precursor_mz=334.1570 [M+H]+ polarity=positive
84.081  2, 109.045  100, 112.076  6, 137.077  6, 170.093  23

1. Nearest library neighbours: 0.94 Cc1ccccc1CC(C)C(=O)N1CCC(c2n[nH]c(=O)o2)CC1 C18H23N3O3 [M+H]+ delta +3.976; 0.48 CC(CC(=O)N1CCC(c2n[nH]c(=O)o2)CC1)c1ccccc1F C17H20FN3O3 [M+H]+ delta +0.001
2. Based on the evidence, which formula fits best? C17H20FN3O3
3. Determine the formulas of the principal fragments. 137.077 C9H10F+, 112.076 C6H10NO+, 109.045 C7H6F+
4. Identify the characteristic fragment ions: 109.045 = fluorobenzyl, 84.081 = tetrahydropyridinium (piperidine type)
5. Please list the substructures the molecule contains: amide; benzene ring; piperidine; aryl fluoride
6. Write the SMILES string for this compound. CC(Cc1ccccc1F)C(=O)N1CCC(c2n[nH]c(=O)o2)CC1
7. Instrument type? Bruker timsTOF Pro 2
8. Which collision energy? 40 eV
9. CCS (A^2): 175.4
